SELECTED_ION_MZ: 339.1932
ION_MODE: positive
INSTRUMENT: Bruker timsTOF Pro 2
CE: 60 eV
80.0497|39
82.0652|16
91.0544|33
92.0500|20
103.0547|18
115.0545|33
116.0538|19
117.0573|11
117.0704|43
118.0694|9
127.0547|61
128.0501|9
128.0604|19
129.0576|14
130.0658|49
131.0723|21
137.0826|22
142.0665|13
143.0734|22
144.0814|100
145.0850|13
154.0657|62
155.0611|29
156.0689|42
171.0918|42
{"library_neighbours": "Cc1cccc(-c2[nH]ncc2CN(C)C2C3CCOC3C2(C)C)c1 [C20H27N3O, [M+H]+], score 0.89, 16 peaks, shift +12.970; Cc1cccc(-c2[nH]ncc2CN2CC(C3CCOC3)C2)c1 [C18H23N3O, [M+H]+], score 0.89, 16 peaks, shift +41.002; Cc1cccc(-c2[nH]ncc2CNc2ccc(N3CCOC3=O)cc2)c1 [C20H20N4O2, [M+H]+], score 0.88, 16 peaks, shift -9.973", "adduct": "[M+H]+", "formula": "C18H22N6O", "fragments": "171.0918 C11H11N2+, 156.0689 C10H8N2+, 154.0657 C11H8N+", "name": "4-[(3S,4S)-4-methoxy-1-{[5-(3-methylphenyl)-1H-pyrazol-4-yl]methyl}pyrrolidin-3-yl]-1H-1,2,3-triazole", "smiles": "COC1CN(Cc2cn[nH]c2-c2cccc(C)c2)CC1c1c[nH]nn1"}
